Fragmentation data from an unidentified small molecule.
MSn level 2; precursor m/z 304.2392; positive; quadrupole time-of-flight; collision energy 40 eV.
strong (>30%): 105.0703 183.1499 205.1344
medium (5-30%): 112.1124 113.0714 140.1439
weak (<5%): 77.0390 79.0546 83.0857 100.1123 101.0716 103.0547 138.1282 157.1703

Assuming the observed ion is [M+H]+, M is 304.2392 - 1.0073 = 303.2319 Da.
Formula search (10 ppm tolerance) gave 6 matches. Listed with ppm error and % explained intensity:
C15H30FN3O2 -0.9 ppm, 46%
C18H29N3O +2.8 ppm, 100%
C15H33N3OS -8.3 ppm, 46%
best_formula=C18H29N3O ppm_error=+2.8 rdbe=6
Taking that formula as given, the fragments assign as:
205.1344 C12H17N2O+, loss of C6H13N
183.1499 C10H19N2O+, loss of C8H11N
157.1703 C9H21N2+, loss of C9H9NO
140.1439 C9H18N+, loss of C9H12N2O
138.1282 C9H16N+, loss of C9H14N2O
113.0714 C5H9N2O+, loss of C13H21N
112.1124 C7H14N+, loss of C11H16N2O
105.0703 C8H9+, loss of C10H21N3O
Q: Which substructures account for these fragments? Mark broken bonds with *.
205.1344 *CCCNC(=O)NCc1cccc(C)c1
183.1499 *C(=O)NCCCN1CCCC(C)C1
157.1703 *NCCCN1CCCC(C)C1
140.1439 *CCCN1CCCC(C)C1
Identified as Cc1cccc(CNC(=O)NCCCN2CCCC(C)C2)c1 (molecular formula C18H29N3O).
Note: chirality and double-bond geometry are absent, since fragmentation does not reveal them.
